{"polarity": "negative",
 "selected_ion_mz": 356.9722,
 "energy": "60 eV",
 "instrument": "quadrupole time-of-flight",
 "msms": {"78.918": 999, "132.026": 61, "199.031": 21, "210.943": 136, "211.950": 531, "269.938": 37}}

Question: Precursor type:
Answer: [M-H]-
Question: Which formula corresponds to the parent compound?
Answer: C13H12BrFN2O2S
Question: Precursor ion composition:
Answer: C13H11BrFN2O2S-
Question: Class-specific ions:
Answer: 78.918 = bromide
Question: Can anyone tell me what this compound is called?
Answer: 4-(6-bromo-4-fluoro-1H-indole-2-carbonyl)-1lambda4-thiomorpholin-1-one
Question: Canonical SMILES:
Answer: O=C(c1cc2c(F)cc(Br)cc2[nH]1)N1CCS(=O)CC1
